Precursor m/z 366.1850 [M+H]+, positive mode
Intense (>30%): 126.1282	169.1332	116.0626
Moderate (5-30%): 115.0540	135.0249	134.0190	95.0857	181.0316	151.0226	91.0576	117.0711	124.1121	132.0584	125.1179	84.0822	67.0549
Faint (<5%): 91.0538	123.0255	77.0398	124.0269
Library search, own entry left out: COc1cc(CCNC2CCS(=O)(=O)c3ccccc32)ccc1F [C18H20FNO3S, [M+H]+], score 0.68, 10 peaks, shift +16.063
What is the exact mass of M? 365.1773
Which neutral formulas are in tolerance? C18H27N3O3S (+1.1 ppm), C16H32NO4PS (-3.4 ppm), C13H28ClN7OS (+3.5 ppm), C19H28NO4P (+5.8 ppm), C13H25F2N7OS (-8.8 ppm); 52 CHNOPSFCl formulas within 10 ppm
What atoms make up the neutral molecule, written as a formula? C18H27N3O3S
MS2 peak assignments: 181.0316 C9H9O2S+; 169.1332 C9H17N2O+; 135.0249 C8H7S+; 134.0190 C8H6S+; 126.1282 C8H16N+; 116.0626 C9H8+; 115.0540 C9H7+; 95.0857 C7H11+
How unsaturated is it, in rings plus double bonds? 7
Can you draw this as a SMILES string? CN1CCCCC(CNC(=O)NCC2CS(=O)(=O)c3ccccc32)C1
Which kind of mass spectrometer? Bruker timsTOF Pro 2
Collision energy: 60 eV
CCS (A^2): 179.6
